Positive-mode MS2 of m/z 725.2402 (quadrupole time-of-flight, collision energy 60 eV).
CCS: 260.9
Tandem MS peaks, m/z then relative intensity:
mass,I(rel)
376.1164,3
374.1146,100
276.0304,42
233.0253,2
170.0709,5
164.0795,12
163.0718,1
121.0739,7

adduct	[2M+Na]+
formula	C16H21N3O4S
fragments	374.1146 C16H21N3NaO4S+, 164.0795 C6H11N3NaO+, 121.0739 C5H10N2Na+
smiles	O1c2c(cccc2S(=O)(=O)Nc2nnc(CC(C)C)o2)CC1(C)C
name	2,2-dimethyl-N-[5-(2-methylpropyl)-1,3,4-oxadiazol-2-yl]-2,3-dihydro-1-benzofuran-7-sulfonamide
